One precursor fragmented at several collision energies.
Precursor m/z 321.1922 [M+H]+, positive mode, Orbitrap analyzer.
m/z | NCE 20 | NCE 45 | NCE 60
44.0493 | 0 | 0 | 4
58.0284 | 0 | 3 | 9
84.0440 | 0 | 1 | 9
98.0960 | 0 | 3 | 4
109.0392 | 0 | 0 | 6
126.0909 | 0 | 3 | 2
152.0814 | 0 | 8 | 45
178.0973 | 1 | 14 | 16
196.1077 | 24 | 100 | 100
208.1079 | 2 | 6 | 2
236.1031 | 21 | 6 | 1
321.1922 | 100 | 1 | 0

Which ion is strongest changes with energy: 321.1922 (C16H25N4O3+) at the low end, 196.1077 (C9H14N3O2+) at the high end.
Which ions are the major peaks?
236.1031 C11H14N3O3+; 196.1077 C9H14N3O2+; 178.0973 C9H12N3O+; 152.0814 C7H10N3O+
Give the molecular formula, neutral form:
C16H24N4O3
Structure, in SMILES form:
Cc1cc(=O)n(CC(=O)NC2CCCC2)c(N2CCOCC2)n1
